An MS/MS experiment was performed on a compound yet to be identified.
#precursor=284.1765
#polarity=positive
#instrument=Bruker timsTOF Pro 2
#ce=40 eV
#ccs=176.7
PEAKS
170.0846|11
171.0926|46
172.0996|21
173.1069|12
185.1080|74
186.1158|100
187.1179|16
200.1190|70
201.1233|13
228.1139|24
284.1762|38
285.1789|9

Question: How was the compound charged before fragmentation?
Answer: [M+H]+
Question: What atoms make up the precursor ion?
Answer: C17H22N3O+
Question: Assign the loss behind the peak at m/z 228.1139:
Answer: C4H8
Question: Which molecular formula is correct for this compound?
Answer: C17H21N3O
Question: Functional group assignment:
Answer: amide, benzene ring, imidazole
Question: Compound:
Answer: 2-cyclopropyl-N-[(2-cyclopropyl-1-methyl-1H-1,3-benzodiazol-5-yl)methyl]acetamide
Question: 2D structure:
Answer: Cn1c(C2CC2)nc2cc(CNC(=O)CC3CC3)ccc21
